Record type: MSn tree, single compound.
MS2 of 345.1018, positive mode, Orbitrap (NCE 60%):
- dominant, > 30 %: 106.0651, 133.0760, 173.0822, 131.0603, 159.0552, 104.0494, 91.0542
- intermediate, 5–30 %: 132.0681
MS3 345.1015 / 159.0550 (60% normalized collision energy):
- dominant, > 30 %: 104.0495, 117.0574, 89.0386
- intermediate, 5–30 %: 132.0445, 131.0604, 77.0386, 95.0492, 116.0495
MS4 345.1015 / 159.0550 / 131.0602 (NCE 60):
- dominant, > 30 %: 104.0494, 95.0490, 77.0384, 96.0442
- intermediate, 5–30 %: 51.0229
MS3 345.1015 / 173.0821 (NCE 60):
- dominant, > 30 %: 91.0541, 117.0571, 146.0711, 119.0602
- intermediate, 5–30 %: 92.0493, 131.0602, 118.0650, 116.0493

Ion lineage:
C16H17N4O3S+, minus C7H10N2O2S gives C9H7N2O+, minus CO gives C8H7N2+
C16H17N4O3S+, minus C7H8O3S gives C9H9N4+
Precursor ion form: [M+H]+
Candidate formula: C16H16N4O3S
What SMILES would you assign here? Cc1ccc(S(=O)(=O)Nc2cccc(-n3cn[nH]c3=O)c2C)cc1
